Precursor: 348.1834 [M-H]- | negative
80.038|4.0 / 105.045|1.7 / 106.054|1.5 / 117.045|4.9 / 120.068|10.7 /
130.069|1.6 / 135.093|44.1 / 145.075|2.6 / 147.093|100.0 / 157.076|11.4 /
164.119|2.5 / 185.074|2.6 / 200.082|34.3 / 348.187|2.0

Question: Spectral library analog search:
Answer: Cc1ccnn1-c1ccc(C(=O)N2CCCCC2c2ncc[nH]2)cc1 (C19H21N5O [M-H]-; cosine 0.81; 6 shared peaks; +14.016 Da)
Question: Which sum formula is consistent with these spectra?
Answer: C20H23N5O
Question: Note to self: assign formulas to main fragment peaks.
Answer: 200.082 C11H10N3O-; 157.076 C10H9N2-; 147.093 C9H11N2-; 135.093 C8H11N2-; 120.068 C7H8N2-; 117.045 C7H5N2-; 80.038 C4H4N2-
Question: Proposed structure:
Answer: O=C(c1ccc(-n2cccn2)c(C)c1)N1CCC(Cc2ncc[nH]2)CC1
Question: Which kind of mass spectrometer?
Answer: Bruker timsTOF Pro 2
Question: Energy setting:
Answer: 40 eV
Question: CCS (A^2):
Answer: 195.4
